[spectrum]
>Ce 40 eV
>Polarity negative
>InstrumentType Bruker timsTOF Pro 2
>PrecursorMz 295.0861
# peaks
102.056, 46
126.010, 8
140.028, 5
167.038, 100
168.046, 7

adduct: [M-H]-
neutral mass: 296.0928
candidate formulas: C14H17ClN2O3 (+2.0 ppm), C10H21N2O4PS (-8.7 ppm), C11H21ClN2O3S (-9.3 ppm), C8H15F2N6O2P (-9.6 ppm); 41 CHNOPSFCl formulas within 10 ppm
formula: C14H17ClN2O3
smiles: CC(C)(O)C(=O)NC1CC(=O)N(c2ccccc2Cl)C1
name: N-[1-(2-chlorophenyl)-5-oxopyrrolidin-3-yl]-2-hydroxy-2-methylpropanamide
